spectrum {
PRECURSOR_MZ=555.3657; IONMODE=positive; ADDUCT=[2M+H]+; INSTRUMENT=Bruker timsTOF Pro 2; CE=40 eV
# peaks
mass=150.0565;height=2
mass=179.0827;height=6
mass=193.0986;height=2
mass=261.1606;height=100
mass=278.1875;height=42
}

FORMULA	C15H23N3O2
GROUPS	amide, primary amine, piperidine
SMILES	CC(N)C1CCN(C(=O)c2onc3c2CCCC3)CC1
